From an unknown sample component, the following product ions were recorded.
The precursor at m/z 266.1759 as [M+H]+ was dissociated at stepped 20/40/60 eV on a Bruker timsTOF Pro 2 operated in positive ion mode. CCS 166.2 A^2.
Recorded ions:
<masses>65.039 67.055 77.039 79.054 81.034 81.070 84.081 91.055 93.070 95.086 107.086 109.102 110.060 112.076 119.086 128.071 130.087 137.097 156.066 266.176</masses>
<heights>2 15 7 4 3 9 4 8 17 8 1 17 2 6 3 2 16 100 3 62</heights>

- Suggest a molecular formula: C15H23NO3
- Can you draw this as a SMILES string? CC1CCC(=CC(=O)N2CCC(C(=O)O)CC2)CC1
